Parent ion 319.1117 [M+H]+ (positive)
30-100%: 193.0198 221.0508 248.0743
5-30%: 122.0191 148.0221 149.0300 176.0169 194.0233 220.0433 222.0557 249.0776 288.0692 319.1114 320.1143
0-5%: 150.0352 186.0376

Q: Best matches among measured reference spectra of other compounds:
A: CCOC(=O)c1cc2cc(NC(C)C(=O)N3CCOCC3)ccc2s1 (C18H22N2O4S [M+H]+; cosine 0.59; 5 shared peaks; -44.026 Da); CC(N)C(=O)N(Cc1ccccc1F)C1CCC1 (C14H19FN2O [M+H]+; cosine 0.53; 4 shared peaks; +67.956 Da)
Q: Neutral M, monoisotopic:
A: 318.1038
Q: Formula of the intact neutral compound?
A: C16H18N2O3S
Q: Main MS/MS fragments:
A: 288.0692 C15H14NO3S+, 248.0743 C13H14NO2S+, 221.0508 C11H11NO2S+, 220.0433 C11H10NO2S+, 193.0198 C9H7NO2S+, 176.0169 C9H6NOS+, 149.0300 C8H7NS+, 148.0221 C8H6NS+
Q: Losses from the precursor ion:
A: CH5N (methylamine) to 288.0692
Q: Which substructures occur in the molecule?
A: ester; lactam; aniline nitrogen; benzene ring; thiophene
Q: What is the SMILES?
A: O=C1C(Nc2ccc3sc(C(=O)OCC)cc3c2)CCN1C
Q: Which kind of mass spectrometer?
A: Bruker timsTOF Pro 2
Q: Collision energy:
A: 20/40/60 eV combined
Q: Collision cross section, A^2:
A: 180.5
